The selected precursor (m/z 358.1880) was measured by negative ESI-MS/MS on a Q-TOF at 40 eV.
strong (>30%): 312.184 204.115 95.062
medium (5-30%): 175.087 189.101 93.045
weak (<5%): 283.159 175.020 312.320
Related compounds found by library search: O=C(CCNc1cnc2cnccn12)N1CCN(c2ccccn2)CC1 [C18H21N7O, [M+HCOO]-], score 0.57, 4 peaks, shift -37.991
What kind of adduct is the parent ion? [M+HCOO]-
What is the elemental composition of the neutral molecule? C17H23N5O
What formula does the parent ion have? C18H24N5O3-
Degree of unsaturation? 9
What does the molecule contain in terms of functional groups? amide, pyridine, pyrrolidine, pyrazole
Which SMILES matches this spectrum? CC1CN(c2ccccn2)CC1C(=O)NCCc1ccnn1C
